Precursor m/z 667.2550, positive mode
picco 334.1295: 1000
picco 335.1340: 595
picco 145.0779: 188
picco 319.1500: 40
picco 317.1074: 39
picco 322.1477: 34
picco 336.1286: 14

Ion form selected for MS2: [2M+H]+. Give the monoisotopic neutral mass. 333.1226. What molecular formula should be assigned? C18H15N5O2. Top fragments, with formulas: 334.1295 C18H16N5O2+, 145.0779 C9H9N2+. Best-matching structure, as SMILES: O=C(NCCc1ccc2[nH]ncc2c1)c1n[nH]c2ccccc2c1=O. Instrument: Bruker timsTOF Pro 2. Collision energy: 20/40/60 eV combined. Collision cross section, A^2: 239.4.
